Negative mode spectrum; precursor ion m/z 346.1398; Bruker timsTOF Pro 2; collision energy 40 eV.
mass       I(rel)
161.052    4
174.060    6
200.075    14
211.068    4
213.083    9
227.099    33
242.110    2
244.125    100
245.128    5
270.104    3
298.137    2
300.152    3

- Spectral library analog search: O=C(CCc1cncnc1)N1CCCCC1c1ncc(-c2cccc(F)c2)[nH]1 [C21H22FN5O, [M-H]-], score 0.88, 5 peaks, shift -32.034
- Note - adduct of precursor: [M-H]-
- Anyone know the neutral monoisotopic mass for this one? 347.1468
- Possible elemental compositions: C18H22FN3OS (+0.9 ppm), C23H19F2N (-4.3 ppm), C18H19F2N3O2 (+7.3 ppm), C14H28ClF2NO2S (-7.7 ppm), C12H21N5O7 (+8.6 ppm); 60 CHNOPSFCl formulas within 10 ppm
- Chemical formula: C18H22FN3OS
- Fragmentation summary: 244.125 C14H15FN3-, 227.099 C14H12FN2-, 200.075 C12H9FN2-
- Putative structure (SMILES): CSC(C)C(=O)N1CCCCC1c1ncc(-c2cccc(F)c2)[nH]1
